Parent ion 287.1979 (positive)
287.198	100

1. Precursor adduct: [M+H]+
2. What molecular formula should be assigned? C15H22N6
3. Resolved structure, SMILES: CCNc1nc(NCC)nc(Nc2cc(C)cc(C)c2)n1
4. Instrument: Orbitrap ID-X
5. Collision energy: NCE 20%
